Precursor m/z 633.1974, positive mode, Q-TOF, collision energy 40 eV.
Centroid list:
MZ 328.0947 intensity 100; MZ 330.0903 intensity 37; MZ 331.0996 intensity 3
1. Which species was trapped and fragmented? [2M+Na]+
2. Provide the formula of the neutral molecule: C14H16ClN5O
